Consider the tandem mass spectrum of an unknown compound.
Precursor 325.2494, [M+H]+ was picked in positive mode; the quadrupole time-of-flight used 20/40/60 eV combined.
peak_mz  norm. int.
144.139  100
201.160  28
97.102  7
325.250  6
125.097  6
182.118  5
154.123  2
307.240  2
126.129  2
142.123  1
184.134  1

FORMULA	C18H32N2O3
SMILES	O=C(CC1CCCCC1)NCC(=O)N1CCC(CCCO)CC1
NAME	2-cyclohexyl-N-{2-[4-(3-hydroxypropyl)piperidin-1-yl]-2-oxoethyl}acetamide
